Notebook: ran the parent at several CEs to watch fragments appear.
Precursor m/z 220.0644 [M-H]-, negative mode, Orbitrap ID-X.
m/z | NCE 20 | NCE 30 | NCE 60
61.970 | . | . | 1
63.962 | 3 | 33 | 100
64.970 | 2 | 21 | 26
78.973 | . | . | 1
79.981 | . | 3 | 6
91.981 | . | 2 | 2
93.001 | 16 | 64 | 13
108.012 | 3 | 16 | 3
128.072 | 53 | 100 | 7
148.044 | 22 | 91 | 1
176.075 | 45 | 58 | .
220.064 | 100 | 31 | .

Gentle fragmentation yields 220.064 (C8H14NO4S-) as the main ion, while stronger fragmentation makes 63.962 (O2S-) the main ion.
What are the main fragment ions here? 176.075 C7H14NO2S-; 148.044 C5H10NO2S-; 128.072 C6H10NO2-; 108.012 C2H6NO2S-; 93.001 C2H5O2S-; 64.970 HO2S-; 63.962 O2S-. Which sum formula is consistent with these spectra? C8H15NO4S. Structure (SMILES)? CCS(=O)(=O)N1CCC(C(=O)O)CC1.
